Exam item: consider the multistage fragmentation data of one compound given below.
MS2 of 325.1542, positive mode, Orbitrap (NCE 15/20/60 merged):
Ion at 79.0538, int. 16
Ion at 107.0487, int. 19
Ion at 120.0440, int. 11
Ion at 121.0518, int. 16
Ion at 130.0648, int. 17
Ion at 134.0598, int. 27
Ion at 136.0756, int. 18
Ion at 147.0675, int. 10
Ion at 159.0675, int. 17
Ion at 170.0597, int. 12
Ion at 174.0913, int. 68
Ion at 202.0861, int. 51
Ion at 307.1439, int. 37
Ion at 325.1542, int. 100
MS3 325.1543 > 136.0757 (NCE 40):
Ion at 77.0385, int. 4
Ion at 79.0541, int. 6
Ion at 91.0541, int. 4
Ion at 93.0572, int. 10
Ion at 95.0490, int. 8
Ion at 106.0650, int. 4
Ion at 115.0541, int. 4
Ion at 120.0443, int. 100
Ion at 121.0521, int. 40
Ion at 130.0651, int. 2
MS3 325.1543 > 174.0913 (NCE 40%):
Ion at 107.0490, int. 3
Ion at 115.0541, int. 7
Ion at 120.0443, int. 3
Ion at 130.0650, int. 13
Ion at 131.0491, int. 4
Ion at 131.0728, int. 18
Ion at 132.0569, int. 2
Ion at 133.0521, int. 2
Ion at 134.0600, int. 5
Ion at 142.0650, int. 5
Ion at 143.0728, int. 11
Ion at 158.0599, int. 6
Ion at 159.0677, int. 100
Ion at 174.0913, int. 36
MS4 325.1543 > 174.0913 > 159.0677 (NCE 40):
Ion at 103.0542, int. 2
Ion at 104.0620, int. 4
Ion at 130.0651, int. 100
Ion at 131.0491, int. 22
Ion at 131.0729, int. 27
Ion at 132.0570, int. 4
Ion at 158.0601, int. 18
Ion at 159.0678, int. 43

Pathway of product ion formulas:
C19H21N2O3+ -(C11H11NO2)-> C8H10NO+
C19H21N2O3+ -(C8H9NO2)-> C11H12NO+ -(CH3)-> C10H9NO+
How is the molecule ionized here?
[M+H]+
Composition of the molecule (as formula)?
C19H20N2O3
Structure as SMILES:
C1(Nc2ccccc2OC)C=CC(=O)C1Nc1ccccc1OC
